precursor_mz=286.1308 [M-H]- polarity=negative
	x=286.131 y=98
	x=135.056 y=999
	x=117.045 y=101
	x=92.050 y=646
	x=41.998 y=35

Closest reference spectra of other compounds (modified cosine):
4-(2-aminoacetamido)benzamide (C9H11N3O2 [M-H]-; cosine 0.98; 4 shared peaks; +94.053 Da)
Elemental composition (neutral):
C14H17N5O2
Determine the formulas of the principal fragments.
135.056 C7H7N2O-, 117.045 C7H5N2-, 92.050 C6H6N-, 41.998 CNO-
Which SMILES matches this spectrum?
Cc1cc(CNC(=O)Nc2ccc(C(N)=O)cc2)n(C)n1
Which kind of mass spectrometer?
Orbitrap ID-X
Which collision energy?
NCE 15/20/60 merged
